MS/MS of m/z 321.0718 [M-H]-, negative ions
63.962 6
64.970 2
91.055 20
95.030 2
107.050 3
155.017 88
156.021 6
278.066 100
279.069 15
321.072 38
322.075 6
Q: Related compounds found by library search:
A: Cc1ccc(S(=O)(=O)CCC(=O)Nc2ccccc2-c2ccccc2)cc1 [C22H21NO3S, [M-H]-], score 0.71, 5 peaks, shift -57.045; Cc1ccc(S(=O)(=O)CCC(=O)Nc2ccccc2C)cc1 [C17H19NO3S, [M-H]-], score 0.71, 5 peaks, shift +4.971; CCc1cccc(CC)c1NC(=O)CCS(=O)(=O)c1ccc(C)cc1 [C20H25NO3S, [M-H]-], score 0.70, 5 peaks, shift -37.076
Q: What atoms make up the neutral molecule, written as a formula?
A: C15H15FN2O3S
Q: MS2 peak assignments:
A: 278.066 C14H13FNO2S-, 155.017 C7H7O2S-, 91.055 C7H7-
Q: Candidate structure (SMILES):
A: Cc1ccccc1S(=O)(=O)NC(C(N)=O)c1ccc(F)cc1
Q: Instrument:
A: Bruker timsTOF Pro 2
Q: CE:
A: stepped 20/40/60 eV
Q: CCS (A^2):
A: 167.0
